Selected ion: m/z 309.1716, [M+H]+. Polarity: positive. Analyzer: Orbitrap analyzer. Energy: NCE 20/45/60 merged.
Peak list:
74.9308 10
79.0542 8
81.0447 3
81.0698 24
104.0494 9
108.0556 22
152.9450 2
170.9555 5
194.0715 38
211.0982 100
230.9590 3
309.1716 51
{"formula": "C18H20N4O", "groups": "alcohol, aniline nitrogen, benzene ring, pyrimidine", "smiles": "c1ccccc1-c1nc(NC2CCC(O)CC2)c2cc[nH]c2n1", "name": "Derenofylline"}
